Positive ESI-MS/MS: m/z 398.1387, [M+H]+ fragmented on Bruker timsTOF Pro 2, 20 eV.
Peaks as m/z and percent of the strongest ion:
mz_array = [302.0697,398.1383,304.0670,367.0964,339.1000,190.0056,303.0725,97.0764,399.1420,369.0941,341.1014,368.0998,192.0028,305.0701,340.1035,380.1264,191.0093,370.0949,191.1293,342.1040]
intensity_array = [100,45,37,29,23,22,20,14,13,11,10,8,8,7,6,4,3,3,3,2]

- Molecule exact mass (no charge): 397.1306
- Which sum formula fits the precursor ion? C20H21ClN5O2+
- Exercise: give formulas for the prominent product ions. 380.1264 C20H19ClN5O+, 367.0964 C19H16ClN4O2+, 339.1000 C18H16ClN4O+, 302.0697 C15H13ClN3O2+, 190.0056 C10H5ClNO+, 97.0764 C5H9N2+
- Propose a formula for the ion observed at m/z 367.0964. C19H16ClN4O2+
- Which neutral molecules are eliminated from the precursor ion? H2O (water) to 380.1264, CH5N (methylamine) to 367.0964
- Formula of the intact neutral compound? C20H20ClN5O2
- How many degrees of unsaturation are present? 13
- Groups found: amide; lactam; benzene ring; pyridine; pyrazole; aryl chloride
- Translate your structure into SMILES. Cc1c(C2C(NC(=O)c3c(Cl)ccc4ccncc34)CC(=O)N2C)cnn1C
